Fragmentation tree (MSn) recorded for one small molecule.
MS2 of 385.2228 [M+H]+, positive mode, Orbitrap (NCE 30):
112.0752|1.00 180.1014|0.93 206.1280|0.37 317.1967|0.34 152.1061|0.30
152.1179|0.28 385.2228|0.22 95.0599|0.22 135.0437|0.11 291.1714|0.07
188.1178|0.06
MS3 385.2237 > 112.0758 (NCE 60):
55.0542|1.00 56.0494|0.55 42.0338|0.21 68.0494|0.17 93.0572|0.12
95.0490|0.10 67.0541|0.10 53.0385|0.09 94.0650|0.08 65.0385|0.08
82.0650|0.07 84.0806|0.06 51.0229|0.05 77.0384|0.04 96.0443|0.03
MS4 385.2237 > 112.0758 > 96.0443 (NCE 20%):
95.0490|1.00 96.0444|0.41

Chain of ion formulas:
C21H29N4O3+ -(C15H19N3O2)-> C6H10NO+ -(CH4)-> C5H6NO+
Formula: C21H28N4O3
Smiles: O=C(Nc1ccccn1)C1CCN(C(=O)C2CCN(C(=O)C3CC3)CC2)CC1
